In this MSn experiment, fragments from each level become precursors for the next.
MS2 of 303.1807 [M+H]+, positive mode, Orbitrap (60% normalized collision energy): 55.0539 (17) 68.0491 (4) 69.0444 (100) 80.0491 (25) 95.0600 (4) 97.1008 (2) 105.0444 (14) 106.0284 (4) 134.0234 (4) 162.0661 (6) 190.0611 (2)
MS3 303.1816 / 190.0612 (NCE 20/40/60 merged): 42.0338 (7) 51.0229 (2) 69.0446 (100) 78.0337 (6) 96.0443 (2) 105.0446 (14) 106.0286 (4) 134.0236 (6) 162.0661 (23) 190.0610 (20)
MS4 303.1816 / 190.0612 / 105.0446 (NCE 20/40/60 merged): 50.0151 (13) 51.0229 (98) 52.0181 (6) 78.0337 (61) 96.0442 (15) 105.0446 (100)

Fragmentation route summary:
C16H23N4O2+, minus C7H15N gives C9H8N3O2+, minus C3H3NO2 gives C6H5N2+
Which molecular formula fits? C16H22N4O2. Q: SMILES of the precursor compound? C1CCCC(NC(=O)c2cccn2Cc2noc(C)n2)CC1. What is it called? N-cycloheptyl-1-[(5-methyl-1,2,4-oxadiazol-3-yl)methyl]-1H-pyrrole-2-carboxamide.
